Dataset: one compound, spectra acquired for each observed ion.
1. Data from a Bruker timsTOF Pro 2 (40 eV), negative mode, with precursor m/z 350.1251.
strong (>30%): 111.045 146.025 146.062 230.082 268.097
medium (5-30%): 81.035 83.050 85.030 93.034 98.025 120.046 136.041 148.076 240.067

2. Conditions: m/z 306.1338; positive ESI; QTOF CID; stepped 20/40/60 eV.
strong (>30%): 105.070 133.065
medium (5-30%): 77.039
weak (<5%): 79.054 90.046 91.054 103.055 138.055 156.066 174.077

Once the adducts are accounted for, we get 305.1269 from 350.1251 as [M+HCOO]-; 305.1265 from 306.1338 as [M+H]+.
Q: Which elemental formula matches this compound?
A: C16H19NO5
Q: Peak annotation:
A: from the [M+HCOO]- precursor, 268.097 C16H14NO3-; 230.082 C13H12NO3-; 146.062 C9H8NO-; 146.025 C8H4NO2-; 111.045 C6H7O2-
Q: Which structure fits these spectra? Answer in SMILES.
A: OC1C(O)C=C(C(=O)NC2CCOc3ccccc32)CC1O
